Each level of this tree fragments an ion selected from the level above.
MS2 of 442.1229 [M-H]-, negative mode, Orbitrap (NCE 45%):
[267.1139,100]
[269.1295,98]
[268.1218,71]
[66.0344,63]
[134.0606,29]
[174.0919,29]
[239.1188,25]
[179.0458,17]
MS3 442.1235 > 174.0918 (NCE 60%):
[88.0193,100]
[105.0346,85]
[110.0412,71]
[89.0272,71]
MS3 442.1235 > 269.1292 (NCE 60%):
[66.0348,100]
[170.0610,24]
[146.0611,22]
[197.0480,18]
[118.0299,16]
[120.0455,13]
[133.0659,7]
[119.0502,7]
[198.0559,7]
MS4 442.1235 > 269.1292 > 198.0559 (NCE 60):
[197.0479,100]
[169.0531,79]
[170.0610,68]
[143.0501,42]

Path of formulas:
C22H21FN3O4S- -(C11H9FN2O3S)-> C11H12NO-
C22H21FN3O4S- -(C6H4FNO2S)-> C16H17N2O2-
Elemental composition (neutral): C22H22FN3O4S. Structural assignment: c1(S(=O)(=O)Nc2ccccc2F)c[nH]c(C(=O)N(Cc2ccc(OC)cc2)C2CC2)c1.
